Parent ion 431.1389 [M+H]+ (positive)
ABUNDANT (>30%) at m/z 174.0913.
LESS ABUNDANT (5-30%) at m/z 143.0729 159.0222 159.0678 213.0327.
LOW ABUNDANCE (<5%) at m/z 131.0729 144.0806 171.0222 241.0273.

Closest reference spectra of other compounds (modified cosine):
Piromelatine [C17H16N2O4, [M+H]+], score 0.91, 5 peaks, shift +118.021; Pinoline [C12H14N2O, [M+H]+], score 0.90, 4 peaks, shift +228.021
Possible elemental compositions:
C20H28ClO6P (+1.0 ppm), C20H22N4O5S (+1.2 ppm), C9H23Cl2F3N10O2 (-4.3 ppm); 120 CHNOPSFCl formulas within 5 ppm
Proposed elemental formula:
C20H22N4O5S
Can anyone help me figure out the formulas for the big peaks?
174.0913 C11H12NO+; 159.0678 C10H9NO+; 143.0729 C10H9N+
Present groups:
carboxylic acid; amide; methoxy; benzene ring; indole; thiazole
Compound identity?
EiM08-26631
Report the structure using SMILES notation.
COc1ccc2[nH]cc(CCNC(=O)c3sc(NC(=O)CCC(=O)O)nc3C)c2c1
MS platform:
Orbitrap ID-X
Energy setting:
NCE 60
